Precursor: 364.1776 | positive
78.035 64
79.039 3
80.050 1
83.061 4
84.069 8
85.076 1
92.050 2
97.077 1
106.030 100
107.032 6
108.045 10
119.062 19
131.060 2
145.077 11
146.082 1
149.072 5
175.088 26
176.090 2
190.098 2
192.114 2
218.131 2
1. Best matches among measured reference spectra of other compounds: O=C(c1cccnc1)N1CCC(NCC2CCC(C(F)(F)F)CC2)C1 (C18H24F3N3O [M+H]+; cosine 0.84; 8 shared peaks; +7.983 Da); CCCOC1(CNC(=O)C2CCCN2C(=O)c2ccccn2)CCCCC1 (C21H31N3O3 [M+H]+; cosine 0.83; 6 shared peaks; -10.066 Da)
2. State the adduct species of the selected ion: [M+H]+
3. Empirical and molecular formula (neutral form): C20H21N5O2
4. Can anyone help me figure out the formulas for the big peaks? 175.088 C10H11N2O+; 149.072 C8H9N2O+; 145.077 C9H9N2+; 119.062 C7H7N2+; 108.045 C6H6NO+; 106.030 C6H4NO+; 84.069 C4H8N2+; 78.035 C5H4N+
5. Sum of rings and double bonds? 13
6. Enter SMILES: CC(C(=O)N1CCN(C(=O)c2cccnc2)CC1)n1cnc2ccccc21
7. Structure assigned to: 2-(1H-1,3-benzodiazol-1-yl)-1-[4-(pyridine-3-carbonyl)piperazin-1-yl]propan-1-one
8. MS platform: Bruker timsTOF Pro 2
9. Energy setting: 60 eV
10. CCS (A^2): 181.4
